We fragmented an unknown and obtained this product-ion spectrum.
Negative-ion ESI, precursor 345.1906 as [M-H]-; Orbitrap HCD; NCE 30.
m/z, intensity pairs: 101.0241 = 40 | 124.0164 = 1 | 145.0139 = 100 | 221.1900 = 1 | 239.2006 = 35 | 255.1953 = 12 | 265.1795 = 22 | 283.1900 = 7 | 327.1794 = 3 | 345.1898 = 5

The [M-H]- assignment implies a neutral mass of 345.1906 + 1.0073 = 346.1979 Da.
16 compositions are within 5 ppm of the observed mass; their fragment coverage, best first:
C17H30O7 -3.7 ppm, 100%
C13H26N6O5 +4.1 ppm, 63%
C14H30N6S2 +1.6 ppm, 61%
The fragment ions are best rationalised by C17H30O7 (delta -3.7 ppm, RDBE 3).
Peak-by-peak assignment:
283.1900 C16H27O4-, loss of CH2O3
265.1795 C16H25O3-, loss of CH4O4
255.1953 C15H27O3-, loss of C2H2O4
239.2006 C15H27O2-, loss of C2H2O5
145.0139 C5H5O5-, loss of C12H24O2
101.0241 C4H5O3-, loss of C13H24O4
Predicted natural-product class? Fatty acids > Fatty Acids and Conjugates
Taxa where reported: Artemisia granatensis
Here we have (3S,4S)-3-hydroxytetradecane-1,3,4-tricarboxylic acid, C17H30O7, whose SMILES is C(CCCCC)CCCCC(C(=O)O)C(O)(CCC(=O)O)C(=O)O.
